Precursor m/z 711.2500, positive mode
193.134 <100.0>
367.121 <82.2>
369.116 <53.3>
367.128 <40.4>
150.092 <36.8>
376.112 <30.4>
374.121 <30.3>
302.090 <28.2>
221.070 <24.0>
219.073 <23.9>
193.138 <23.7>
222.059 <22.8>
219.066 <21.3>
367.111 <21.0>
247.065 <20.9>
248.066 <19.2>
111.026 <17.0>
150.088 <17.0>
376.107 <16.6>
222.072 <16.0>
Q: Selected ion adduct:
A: [2M+Na]+
Q: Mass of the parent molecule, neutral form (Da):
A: 344.1292
Q: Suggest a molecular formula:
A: C19H21ClN2O2
Q: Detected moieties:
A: amide; methoxy; aniline nitrogen; benzene ring; piperazine; aryl chloride
Q: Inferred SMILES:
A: COc1ccccc1N1CCN(C(=O)Cc2ccccc2Cl)CC1
Q: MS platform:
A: Bruker timsTOF Pro 2
Q: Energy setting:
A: 60 eV
Q: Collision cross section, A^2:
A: 272.0
